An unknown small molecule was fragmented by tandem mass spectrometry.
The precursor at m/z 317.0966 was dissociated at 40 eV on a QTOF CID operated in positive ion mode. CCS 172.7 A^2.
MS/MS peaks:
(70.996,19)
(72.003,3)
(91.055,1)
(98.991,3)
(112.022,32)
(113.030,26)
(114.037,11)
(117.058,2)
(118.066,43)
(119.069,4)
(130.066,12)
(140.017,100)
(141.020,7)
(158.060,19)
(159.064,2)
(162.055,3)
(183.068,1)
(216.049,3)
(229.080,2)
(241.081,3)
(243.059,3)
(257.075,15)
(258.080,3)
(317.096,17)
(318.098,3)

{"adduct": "[M+H]+", "precursor_ion": "C16H17N2O3S+", "fragments": "158.060 C10H8NO+; 140.017 C6H6NOS+; 118.066 C8H8N+; 113.030 C5H7NS+; 112.022 C5H6NS+", "formula": "C16H16N2O3S", "smiles": "Cc1nc(C)c(C(=O)N2CC(CC(=O)O)c3ccccc32)s1"}
